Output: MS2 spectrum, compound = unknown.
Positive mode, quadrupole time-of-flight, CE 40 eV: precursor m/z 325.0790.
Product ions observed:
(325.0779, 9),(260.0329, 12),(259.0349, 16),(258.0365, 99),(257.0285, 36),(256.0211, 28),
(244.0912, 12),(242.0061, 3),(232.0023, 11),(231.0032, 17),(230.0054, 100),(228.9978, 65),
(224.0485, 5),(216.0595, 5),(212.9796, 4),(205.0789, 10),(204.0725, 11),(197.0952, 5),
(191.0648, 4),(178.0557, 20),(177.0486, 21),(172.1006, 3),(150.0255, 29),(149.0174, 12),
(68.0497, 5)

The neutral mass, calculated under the [M+H]+ assumption, is 325.0790 - 1.0073 = 324.0717 Da.
Got 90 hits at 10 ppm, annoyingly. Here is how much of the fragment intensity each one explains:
C7H15F3N4O5S +0.6 ppm, 97%
C13H13F5N2S -0.7 ppm, 94%
C13H16N4O2S2 +0.8 ppm, 100%
C8H19F2N2O5PS -1.0 ppm, 95%
Formula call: C13H16N4O2S2 | +0.8 ppm | RDBE 8
Breaking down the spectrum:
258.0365 C9H12N3O2S2+, loss of C4H5N
257.0285 C9H11N3O2S2+, loss of C4H6N
256.0211 C9H10N3O2S2+, loss of C4H7N
230.0054 C7H8N3O2S2+, loss of C6H9N
228.9978 C7H7N3O2S2+, loss of C6H10N
Candidate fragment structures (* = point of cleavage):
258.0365 *Sc1nc2cc(S(N)(=O)=O)ccc2n1CC
257.0285 *Sc1nc2cc(S(N)(=O)=O)ccc2n1CC
256.0211 *Sc1nc2cc(S(N)(=O)=O)ccc2n1CC
230.0054 *Sc1nc2cc(S(N)(=O)=O)ccc2n1*
This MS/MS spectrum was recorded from CCn1c(SCCCC#N)nc2cc(S(N)(=O)=O)ccc21, which has the formula C13H16N4O2S2.
